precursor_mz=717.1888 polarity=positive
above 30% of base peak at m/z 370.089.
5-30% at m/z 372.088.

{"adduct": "[2M+Na]+", "neutral_mass": "347.0991", "formula": "C18H18FNO3S", "instrument": "Bruker timsTOF Pro 2", "collision_energy": "40 eV", "ccs": "256.0"}
